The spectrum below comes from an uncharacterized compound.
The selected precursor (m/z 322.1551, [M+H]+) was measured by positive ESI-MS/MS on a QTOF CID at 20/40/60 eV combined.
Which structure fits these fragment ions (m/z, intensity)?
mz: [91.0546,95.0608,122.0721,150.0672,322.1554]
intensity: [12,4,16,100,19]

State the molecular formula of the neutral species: C19H19N3O2
Give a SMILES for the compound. O=C1CN(C(=O)CC2CC(c3ccccc3)C2)c2ccncc2N1
